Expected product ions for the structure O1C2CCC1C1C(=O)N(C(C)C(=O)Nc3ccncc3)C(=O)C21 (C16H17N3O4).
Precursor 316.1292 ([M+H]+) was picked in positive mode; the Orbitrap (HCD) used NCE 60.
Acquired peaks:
44.0493 (2.8) [C2H6N+]  67.0540 (3.6) [C5H7+]  70.0284 (16.8) [C3H4NO+]
79.0539 (21.6) [C6H7+]  95.0601 (100.0) [C5H7N2+]  96.0441 (7.4) [C5H6NO+]
97.0645 (8.0) [C6H9O+]  107.0489 (7.3) [C7H7O+]  123.0439 (3.6) [C7H7O2+]
150.0549 (2.7) [C8H8NO2+]  194.0813 (6.5) [C10H12NO3+]
